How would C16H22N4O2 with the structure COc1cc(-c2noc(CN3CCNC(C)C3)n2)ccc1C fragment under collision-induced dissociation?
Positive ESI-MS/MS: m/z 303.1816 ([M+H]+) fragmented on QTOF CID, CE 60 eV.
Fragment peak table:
```
70.0651 <37>;
72.0807 <9>;
83.0603 <9>;
84.0806 <12>;
97.0762 <10>;
98.0840 <100>;
113.1076 <26>
```
Collision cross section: 177.8
